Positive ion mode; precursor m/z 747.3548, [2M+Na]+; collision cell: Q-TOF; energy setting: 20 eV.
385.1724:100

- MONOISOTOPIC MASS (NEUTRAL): 362.1817
- Top-ranked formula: C17H25F3N2O3
